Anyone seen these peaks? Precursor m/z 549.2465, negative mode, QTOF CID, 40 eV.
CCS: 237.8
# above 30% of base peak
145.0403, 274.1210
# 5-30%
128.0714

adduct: [2M-H]-
formula: C14H17N3O3
fragments: 274.1210 C14H16N3O3-; 145.0403 C8H5N2O-; 128.0714 C6H10NO2-
smiles: O=C(NCc1ccc2[nH]c(=O)[nH]c2c1)C1CCCOC1
name: N-[(2-oxo-2,3-dihydro-1H-1,3-benzodiazol-5-yl)methyl]oxane-3-carboxamide
